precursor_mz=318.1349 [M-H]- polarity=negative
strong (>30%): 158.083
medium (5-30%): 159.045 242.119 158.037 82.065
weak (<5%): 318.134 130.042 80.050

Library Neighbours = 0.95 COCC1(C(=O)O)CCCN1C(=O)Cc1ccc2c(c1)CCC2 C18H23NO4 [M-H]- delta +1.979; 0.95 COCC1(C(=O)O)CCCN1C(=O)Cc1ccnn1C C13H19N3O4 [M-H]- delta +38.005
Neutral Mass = 319.1420
Formula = C17H21NO5
Fragments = 242.119 C15H16NO2-, 159.045 C10H7O2-, 158.083 C7H12NO3-, 158.037 C10H6O2-, 82.065 C5H8N-
Groups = carboxylic acid, amide, methoxy, benzene ring, pyrrolidine
Smiles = COCC1(C(=O)O)CCCN1C(=O)Cc1ccc2c(c1)CCO2
Instrument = Bruker timsTOF Pro 2
Collision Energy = stepped 20/40/60 eV
Ccs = 179.5
